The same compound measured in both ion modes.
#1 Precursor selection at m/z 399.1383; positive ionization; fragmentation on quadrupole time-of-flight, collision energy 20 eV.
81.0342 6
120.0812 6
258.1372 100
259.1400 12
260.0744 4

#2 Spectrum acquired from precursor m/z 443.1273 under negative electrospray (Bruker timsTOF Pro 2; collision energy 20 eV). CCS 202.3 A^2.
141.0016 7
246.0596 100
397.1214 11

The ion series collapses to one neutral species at 398.1310 from 399.1383 as [M+H]+, 398.1291 from 443.1273 as [M+HCOO]-.
Formula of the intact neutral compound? C21H22N2O4S
Exercise: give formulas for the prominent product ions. from the [M+HCOO]- precursor, 397.1214 C21H21N2O4S-, 246.0596 C13H12NO2S-, 141.0016 C6H5O2S-
Elucidated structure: Cc1ccc(N(CCC(=O)NCc2ccco2)S(=O)(=O)c2ccccc2)cc1
